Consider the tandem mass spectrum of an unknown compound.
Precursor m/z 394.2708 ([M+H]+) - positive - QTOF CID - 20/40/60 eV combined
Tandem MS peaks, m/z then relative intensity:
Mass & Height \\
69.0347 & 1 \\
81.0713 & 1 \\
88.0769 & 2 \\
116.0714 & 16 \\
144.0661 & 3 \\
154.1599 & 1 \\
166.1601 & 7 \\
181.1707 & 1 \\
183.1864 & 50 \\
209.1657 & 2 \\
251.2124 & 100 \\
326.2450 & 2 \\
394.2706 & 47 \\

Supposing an [M+H]+ ion, M works out to 394.2708 - 1.0073 = 393.2635 Da.
Accurate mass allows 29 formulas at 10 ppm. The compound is C21H35N3O4 (+2.0 ppm, 6 rings plus double bonds).
How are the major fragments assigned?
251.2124 C15H27N2O+, loss of C6H9NO3
183.1864 C11H23N2+, loss of C10H13NO4
166.1601 C11H20N+, loss of C10H16N2O4
144.0661 C6H10NO3+, loss of C15H26N2O
116.0714 C5H10NO2+, loss of C16H26N2O2
The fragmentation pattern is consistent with COCC(=O)NC(C)C(=O)N1CCCC(C2CCN(C(=O)C3CC3)CC2)CC1, formula C21H35N3O4.
